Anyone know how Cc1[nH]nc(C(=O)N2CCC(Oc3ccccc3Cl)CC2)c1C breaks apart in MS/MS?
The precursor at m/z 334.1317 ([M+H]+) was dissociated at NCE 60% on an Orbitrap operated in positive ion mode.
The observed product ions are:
above 30% of base peak:
123.0551 [C6H7N2O+] 141.0657
5-30%:
54.0337 [C3H4N+] 84.0805 [C5H10N+]
below 5%:
42.0338 [C2H4N+] 56.0493 [C3H6N+] 65.0384 [C5H5+] 67.0540 [C5H7+] 95.0601 [C5H7N2+]
